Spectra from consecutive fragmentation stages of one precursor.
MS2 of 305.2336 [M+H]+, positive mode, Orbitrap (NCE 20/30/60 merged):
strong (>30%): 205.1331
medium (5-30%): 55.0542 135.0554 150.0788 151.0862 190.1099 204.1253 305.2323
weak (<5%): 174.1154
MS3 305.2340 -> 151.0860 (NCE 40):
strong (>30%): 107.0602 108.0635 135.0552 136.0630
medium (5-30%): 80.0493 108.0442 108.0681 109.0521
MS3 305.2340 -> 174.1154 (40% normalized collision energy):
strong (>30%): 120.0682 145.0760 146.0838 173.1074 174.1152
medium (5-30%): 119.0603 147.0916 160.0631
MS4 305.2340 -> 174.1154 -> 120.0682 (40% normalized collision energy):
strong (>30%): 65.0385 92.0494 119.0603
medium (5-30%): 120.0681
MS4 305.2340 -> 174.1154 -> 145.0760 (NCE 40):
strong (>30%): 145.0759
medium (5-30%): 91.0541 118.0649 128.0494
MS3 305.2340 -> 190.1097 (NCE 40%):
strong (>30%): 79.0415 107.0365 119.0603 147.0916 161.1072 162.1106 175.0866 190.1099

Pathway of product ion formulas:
C17H29N4O+ -(C9H18N2)-> C8H11N2O+
C17H29N4O+ -(C6H15N2O)-> C11H14N2+ -(C4H6)-> C7H8N2+
C17H29N4O+ -(C6H15N2O)-> C11H14N2+ -(C2H5)-> C9H9N2+
C17H29N4O+ -(C6H15N2)-> C11H14N2O+
Give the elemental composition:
C17H28N4O
Compound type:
Organoheterocyclic compounds > Piperidines > Phenylpiperidines
Write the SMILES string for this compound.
COc1cc(N2CCC(N3CCN(C)CC3)CC2)ccc1N
